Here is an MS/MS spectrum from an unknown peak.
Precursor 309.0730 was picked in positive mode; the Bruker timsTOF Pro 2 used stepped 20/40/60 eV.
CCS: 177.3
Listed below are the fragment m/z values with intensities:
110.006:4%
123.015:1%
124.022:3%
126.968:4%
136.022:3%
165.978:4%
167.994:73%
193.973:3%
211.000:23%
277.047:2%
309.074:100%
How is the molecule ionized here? [M+H]+
Empirical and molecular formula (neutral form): C14H16N2O2S2
Annotation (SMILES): COCC(NC(=O)c1cnc(-c2ccsc2)s1)C1CC1
